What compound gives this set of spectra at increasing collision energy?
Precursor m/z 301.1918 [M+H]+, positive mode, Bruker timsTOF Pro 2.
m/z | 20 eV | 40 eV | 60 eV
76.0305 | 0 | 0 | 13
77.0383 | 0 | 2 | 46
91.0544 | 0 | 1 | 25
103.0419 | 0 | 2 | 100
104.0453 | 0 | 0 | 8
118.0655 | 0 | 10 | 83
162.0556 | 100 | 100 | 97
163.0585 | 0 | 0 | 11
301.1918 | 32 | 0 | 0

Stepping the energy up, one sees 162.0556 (C9H8NO2+) lose its lead to 103.0419 (C7H5N+).
Formula	C18H24N2O2
Smiles	Cn1c(=O)oc2cc(CN3CCC4(CCCC4)CC3)ccc21
Name	6-({8-azaspiro[4.5]decan-8-yl}methyl)-3-methyl-2,3-dihydro-1,3-benzoxazol-2-one
